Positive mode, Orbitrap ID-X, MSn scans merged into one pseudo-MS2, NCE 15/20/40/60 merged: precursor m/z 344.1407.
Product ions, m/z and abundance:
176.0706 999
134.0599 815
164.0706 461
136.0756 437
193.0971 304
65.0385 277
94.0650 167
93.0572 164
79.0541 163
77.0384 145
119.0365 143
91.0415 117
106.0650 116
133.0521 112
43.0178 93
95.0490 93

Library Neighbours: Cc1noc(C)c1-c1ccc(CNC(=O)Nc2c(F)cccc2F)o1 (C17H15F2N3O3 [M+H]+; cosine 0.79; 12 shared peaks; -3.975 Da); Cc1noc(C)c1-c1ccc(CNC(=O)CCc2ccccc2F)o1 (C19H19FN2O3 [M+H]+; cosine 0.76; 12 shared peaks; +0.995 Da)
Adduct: [M+H]+
Formula: C18H18FN3O3
Fragments: 193.0971 C10H13N2O2+; 176.0706 C10H10NO2+; 164.0706 C9H10NO2+; 136.0756 C8H10NO+; 134.0599 C8H8NO+
Smiles: Cc1noc(C)c1-c1ccc(CNC(=O)NCc2ccc(F)cc2)o1
